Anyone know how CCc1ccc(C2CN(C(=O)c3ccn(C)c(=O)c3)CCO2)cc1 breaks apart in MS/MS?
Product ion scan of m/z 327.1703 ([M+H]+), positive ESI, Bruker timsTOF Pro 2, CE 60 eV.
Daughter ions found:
136.0398 10 C7H6NO2+
123.0690 18
110.0603 41 C6H8NO+
109.0528 100 C6H7NO+
108.0452 24 C6H6NO+
91.0551 6 C7H7+
80.0506 58 C5H6N+
78.0347 12 C5H4N+
Collision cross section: 175.7
